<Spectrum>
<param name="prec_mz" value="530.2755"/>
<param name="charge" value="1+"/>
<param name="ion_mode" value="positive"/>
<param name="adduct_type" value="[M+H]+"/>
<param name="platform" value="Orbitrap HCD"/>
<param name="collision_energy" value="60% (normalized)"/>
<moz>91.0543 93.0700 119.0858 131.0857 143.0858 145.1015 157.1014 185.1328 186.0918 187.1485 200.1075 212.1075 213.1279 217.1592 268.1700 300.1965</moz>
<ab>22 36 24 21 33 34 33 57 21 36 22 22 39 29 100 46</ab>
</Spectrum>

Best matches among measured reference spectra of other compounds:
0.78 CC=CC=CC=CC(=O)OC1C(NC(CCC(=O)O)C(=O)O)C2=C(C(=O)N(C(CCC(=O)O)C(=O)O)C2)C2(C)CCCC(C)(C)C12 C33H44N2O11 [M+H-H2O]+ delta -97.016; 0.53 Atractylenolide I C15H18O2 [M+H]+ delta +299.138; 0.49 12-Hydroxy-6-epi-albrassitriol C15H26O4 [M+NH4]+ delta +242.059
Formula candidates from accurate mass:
C29H39NO8 (+1.2 ppm), C19H37F2N7O8 (+2.0 ppm), C16H40F4N9O2PS (-3.2 ppm), C19H41Cl2N9O4 (+4.5 ppm); 108 CHNOPSFCl formulas within 5 ppm
Empirical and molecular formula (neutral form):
C29H39NO8
Chemical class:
Carboxylic acids and derivatives / Amino acids, peptides, and analogues
Molecular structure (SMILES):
CC=CC=CC=CC(=O)OC1C(OC)C2=C(C(=O)N(C(CCC(=O)O)C(=O)O)C2)C2(C)CCCC(C)(C)C12
